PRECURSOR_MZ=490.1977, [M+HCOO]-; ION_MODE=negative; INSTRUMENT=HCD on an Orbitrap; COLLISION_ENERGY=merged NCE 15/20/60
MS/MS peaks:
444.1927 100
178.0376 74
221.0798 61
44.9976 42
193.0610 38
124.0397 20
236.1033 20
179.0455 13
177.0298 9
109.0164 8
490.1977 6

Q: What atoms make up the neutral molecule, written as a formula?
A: C26H27N3O4
Q: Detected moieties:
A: amide, lactam, methoxy, benzene ring, pyridine
Q: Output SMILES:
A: COc1cn2c(cc1=O)C(=O)N(CCNC(=O)CC(c1ccccc1)c1ccccc1)CC2
